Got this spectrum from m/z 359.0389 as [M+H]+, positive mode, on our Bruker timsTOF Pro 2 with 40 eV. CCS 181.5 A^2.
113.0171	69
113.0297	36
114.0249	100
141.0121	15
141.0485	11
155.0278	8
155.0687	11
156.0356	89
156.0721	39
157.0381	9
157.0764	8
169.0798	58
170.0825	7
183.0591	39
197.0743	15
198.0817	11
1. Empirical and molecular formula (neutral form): C15H16Cl2N2O2S
2. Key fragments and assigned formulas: 183.0591 C8H11N2OS+; 169.0798 C8H13N2S+; 156.0721 C7H12N2S+; 114.0249 C4H6N2S+; 113.0171 C4H5N2S+
3. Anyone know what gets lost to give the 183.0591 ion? C7H6Cl2O
4. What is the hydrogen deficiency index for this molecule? 8
5. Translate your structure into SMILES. O=C(COc1cc(Cl)ccc1Cl)Nc1scnc1C(C)(C)C
